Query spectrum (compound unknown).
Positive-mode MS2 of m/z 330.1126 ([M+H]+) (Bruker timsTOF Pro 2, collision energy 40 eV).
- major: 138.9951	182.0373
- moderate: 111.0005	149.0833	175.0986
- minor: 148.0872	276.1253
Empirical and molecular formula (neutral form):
C16H16ClN5O
Elucidated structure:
Cc1nnc(NCCNC(=O)c2ccccc2Cl)c(C#N)c1C
